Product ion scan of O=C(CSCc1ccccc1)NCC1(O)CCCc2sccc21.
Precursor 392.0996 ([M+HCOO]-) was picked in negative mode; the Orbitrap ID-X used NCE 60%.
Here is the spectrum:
below 5% | 70.0292 72.0448 102.0011 151.0220
5-30% | 114.0554 204.0477 206.0636 255.0381
above 30% of base peak | 44.9976
